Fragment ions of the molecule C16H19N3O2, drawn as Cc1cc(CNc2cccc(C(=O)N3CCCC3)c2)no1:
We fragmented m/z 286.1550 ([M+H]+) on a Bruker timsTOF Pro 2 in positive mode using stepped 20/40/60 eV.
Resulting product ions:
215.082;100 | 286.155;22 | 203.119;21 | 172.064;11 | 144.069;10 | 143.062;6 | 132.046;5 | 106.066;5 |
104.050;5 | 93.058;4 | 134.061;4 | 187.088;4 | 145.077;4 | 92.050;3
Collision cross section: 165.6
